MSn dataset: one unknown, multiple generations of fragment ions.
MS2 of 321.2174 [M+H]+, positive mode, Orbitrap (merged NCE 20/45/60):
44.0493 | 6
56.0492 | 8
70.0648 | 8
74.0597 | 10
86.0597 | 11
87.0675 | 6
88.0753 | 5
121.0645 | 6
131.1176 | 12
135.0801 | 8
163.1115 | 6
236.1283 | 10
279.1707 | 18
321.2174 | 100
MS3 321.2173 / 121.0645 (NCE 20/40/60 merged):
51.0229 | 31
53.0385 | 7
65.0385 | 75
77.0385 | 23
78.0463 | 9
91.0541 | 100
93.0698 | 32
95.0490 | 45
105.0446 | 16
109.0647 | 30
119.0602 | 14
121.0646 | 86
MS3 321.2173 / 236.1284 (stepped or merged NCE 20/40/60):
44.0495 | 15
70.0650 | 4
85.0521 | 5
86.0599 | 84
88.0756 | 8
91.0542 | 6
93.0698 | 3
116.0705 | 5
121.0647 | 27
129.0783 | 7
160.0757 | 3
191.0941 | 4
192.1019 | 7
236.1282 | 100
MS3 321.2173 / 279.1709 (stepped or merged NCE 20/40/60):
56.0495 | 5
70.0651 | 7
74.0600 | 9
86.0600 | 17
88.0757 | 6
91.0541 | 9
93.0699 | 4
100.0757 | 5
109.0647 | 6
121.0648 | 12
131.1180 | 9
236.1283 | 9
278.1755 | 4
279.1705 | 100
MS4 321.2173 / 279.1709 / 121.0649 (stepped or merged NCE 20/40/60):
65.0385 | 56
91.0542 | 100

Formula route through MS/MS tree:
C18H29N2O3+, minus C10H20N2O2 gives C8H9O+
C18H29N2O3+, minus C3H6 gives C15H23N2O3+, minus C7H14N2O2 gives C8H9O+
Formula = C18H28N2O3
Smiles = Cc1ccc(C(C)C)c(OCC(=O)N2CCN(CCO)CC2)c1
